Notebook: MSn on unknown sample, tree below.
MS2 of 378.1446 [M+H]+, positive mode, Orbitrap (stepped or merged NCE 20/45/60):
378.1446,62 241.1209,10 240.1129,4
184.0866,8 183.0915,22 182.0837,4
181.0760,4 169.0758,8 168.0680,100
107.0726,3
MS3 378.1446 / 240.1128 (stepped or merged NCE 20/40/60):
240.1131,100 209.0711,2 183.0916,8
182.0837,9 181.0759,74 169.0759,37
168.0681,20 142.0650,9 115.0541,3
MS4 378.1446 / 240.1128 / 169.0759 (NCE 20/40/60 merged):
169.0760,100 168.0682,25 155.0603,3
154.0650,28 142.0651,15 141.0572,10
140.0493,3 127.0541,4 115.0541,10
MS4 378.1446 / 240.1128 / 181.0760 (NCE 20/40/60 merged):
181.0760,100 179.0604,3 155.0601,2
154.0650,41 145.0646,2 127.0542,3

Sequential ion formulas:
C21H20N3O4+, minus C7H6O3 gives C14H14N3O+, minus C3H5NO gives C11H9N2+
C21H20N3O4+, minus C7H6O3 gives C14H14N3O+, minus C2H5NO gives C12H9N2+
FORMULA	C21H19N3O4
SMILES	CC(Oc1ccc2c(c1)OCO2)C(=O)NCc1cccnc1-c1ccncc1
